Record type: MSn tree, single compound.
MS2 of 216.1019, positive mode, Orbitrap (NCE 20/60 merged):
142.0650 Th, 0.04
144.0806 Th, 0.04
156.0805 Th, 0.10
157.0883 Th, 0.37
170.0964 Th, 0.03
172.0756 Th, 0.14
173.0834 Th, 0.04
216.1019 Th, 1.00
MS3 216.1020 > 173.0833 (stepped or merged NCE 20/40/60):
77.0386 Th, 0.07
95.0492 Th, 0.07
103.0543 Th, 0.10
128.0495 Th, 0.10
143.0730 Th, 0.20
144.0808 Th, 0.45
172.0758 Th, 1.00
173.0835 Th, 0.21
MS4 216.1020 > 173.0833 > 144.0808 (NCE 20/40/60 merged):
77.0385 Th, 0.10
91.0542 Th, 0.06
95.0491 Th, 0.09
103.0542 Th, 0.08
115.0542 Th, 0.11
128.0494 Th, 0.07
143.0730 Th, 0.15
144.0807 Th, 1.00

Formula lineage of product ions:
C13H14NO2+ -(C2H3O)-> C11H11NO+ -(CHO)-> C10H10N+
What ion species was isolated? [M+H]+
Which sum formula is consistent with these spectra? C13H13NO2
Q: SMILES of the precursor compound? CCc1c(C)nc2ccccc2c1C(=O)O
